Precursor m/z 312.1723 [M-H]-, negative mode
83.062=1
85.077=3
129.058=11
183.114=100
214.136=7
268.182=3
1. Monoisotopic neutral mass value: 313.1790
2. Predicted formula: C18H23N3O2
3. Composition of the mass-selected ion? C18H22N3O2-
4. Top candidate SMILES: O=C(O)C1(CN2CCN(Cc3cc4ccccc4[nH]3)CC2)CC1
5. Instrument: Bruker timsTOF Pro 2
6. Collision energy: 40 eV
7. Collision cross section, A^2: 174.8
